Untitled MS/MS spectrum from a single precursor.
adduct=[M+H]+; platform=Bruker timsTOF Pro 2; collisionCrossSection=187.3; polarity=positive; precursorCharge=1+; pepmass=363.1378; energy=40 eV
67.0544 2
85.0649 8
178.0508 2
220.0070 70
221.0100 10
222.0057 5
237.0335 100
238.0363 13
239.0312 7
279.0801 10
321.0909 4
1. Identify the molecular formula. C18H22N2O4S
2. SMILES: O(C)C(=O)c1ccc2c(=O)n(CC3CCCO3)c(SCCC)nc2c1
3. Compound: methyl 4-oxo-3-[(oxolan-2-yl)methyl]-2-(propylsulfanyl)-3,4-dihydroquinazoline-7-carboxylate
